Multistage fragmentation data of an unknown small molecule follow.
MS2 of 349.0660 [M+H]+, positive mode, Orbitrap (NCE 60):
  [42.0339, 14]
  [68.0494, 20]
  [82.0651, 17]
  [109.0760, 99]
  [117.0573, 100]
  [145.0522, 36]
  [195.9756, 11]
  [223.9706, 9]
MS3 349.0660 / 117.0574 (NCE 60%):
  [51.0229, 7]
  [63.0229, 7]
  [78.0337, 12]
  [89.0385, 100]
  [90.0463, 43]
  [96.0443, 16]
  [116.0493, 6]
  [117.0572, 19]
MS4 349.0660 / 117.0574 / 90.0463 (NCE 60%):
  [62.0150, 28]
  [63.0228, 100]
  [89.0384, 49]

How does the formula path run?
C15H18BrN4O+, minus C7H11BrN3O gives C8H7N+, minus CHN gives C7H6+
What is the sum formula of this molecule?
C15H17BrN4O
Candidate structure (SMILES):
C1(c2ncc(Br)cc2C(=O)NCCc2cnn(C)c2)CC1
